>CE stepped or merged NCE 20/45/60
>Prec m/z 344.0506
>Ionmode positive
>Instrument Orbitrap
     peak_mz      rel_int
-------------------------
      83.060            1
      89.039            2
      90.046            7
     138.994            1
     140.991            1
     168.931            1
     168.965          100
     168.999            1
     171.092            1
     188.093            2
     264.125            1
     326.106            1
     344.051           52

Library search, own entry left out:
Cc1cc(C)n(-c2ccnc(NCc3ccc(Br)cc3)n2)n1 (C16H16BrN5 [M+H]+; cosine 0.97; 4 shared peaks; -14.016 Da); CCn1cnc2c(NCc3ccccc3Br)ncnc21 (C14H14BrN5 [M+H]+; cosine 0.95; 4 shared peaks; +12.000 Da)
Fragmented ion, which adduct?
[M+H]+
What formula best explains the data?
C15H14BrN5
Predicted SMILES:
Cc1cnn(-c2cc(NCc3ccc(Br)cc3)ncn2)c1
